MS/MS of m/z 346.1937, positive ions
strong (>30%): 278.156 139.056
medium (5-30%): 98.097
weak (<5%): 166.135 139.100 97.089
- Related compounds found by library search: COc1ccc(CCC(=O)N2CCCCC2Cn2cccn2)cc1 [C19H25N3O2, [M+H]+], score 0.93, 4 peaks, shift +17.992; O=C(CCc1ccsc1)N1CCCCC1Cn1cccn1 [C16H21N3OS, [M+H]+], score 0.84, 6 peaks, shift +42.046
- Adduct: [M+H]+
- Which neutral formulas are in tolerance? C19H24FN3O2 (+3.4 ppm), C17H32NO2PS (-7.9 ppm), C14H27N5O3S (+8.6 ppm), C13H29ClFN3O4 (+9.7 ppm); 38 CHNOPSFCl formulas within 10 ppm
- Anyone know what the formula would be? C19H24FN3O2
- Structural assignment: COc1ccc(CCC(=O)N2CCCCC2Cn2cccn2)cc1F
- Which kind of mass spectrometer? Bruker timsTOF Pro 2
- CE: 40 eV
- Collision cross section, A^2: 175.2
